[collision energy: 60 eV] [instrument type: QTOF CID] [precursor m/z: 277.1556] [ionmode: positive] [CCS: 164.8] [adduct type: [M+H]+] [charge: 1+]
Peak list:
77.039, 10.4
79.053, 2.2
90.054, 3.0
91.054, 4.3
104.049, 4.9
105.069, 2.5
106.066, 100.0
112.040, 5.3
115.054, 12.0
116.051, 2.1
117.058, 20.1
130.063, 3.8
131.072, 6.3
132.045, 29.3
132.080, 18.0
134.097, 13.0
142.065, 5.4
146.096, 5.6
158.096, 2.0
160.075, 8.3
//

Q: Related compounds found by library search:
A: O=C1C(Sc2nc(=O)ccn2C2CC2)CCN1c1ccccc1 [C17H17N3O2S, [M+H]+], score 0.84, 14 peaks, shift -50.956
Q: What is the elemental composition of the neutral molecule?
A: C15H20N2O3
Q: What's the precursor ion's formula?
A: C15H21N2O3+
Q: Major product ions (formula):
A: 134.097 C9H12N+, 132.080 C9H10N+, 132.045 C8H6NO+, 117.058 C8H7N+, 106.066 C7H8N+
Q: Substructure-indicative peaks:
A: 77.039 = phenyl
Q: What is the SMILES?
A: COCC(=O)NCCC(=O)N1CCCc2ccccc21
